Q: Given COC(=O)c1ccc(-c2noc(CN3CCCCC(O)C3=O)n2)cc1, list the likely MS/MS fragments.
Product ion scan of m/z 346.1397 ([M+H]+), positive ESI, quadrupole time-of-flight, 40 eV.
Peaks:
70.066:6[C4H8N+] 85.066:24[C5H9O+] 96.082:27[C6H10N+] 114.092:100[C6H12NO+] 135.044:3[C8H7O2+] 142.087:14[C7H12NO2+] 177.066:7[C9H9N2O2+] 203.046:16[C10H7N2O3+]
